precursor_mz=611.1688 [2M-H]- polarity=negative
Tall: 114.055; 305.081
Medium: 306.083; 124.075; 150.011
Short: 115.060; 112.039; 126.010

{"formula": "C14H15ClN4O2", "fragments": "305.081 C14H14ClN4O2-; 114.055 C5H8NO2-", "groups": "carboxylic acid, tertiary amine, benzene ring, pyrrolidine, aryl chloride", "smiles": "O=C(O)C1CCCN1Cc1cn(-c2ccc(Cl)cc2)nn1", "instrument": "Bruker timsTOF Pro 2", "collision_energy": "40 eV", "ccs": "231.1"}
